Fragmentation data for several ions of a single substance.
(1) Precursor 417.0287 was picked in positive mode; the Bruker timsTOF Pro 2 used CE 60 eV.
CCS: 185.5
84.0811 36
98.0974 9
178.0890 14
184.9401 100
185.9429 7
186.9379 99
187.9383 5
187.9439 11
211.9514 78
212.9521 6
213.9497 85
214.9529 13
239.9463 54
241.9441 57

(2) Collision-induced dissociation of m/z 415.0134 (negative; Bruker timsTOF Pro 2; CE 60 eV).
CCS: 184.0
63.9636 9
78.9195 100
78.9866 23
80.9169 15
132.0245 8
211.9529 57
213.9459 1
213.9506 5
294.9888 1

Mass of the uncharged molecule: 416.0214 from 417.0287 as [M+H]+; 416.0207 from 415.0134 as [M-H]-.
From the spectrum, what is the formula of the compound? C16H18BrFN2O3S. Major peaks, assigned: from the [M+H]+ precursor, 239.9463 C9H4BrFNO+; 211.9514 C8H4BrFN+; 178.0890 C7H16NO2S+; 98.0974 C6H12N+; 84.0811 C5H10N+. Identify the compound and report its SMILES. C1(N(C(=O)c2cc3c(F)cc(Br)cc3[nH]2)C(C)CS(C)(=O)=O)CC1.
